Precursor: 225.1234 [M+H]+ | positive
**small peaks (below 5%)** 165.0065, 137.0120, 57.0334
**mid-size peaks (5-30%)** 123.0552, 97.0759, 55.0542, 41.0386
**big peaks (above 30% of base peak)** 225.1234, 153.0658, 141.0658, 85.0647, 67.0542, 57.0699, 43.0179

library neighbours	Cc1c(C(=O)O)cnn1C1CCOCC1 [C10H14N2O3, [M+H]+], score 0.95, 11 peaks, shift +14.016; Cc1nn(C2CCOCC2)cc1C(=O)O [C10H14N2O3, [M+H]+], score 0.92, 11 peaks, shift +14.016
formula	C11H16N2O3
precursor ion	C11H17N2O3+
fragments	153.0658 C7H9N2O2+; 141.0658 C6H9N2O2+; 123.0552 C6H7N2O+; 85.0647 C5H9O+; 67.0542 C5H7+; 57.0699 C4H9+; 55.0542 C4H7+; 43.0179 C2H3O+
smiles	Cc1nn(C2CCOCC2)c(C)c1C(=O)O
instrument	Orbitrap ID-X
collision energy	NCE 30%
